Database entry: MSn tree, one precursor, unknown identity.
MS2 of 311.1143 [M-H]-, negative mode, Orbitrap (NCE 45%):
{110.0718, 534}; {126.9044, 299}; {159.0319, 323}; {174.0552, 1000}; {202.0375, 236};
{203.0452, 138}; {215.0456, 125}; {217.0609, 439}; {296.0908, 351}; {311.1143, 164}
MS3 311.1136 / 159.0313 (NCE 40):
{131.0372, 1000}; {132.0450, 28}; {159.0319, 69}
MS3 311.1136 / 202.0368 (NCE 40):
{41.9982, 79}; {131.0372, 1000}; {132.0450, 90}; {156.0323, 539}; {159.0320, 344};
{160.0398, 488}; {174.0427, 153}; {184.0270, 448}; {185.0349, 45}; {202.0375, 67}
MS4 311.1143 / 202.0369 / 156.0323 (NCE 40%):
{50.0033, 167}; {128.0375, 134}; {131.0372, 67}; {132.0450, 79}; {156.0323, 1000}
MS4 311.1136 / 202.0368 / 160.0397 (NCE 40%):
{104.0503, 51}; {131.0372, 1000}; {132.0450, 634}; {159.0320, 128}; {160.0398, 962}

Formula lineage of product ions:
C16H15N4O3-, minus C6H9N2 gives C10H6N2O3-, minus CH2O2 gives C9H4N2O-
C16H15N4O3-, minus C6H9N2 gives C10H6N2O3-, minus CNO gives C9H6NO2-
Formula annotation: C16H16N4O3
Predicted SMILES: COc1ccc2c(=O)c(C(=O)NCCc3cnc[nH]3)c[nH]c2c1
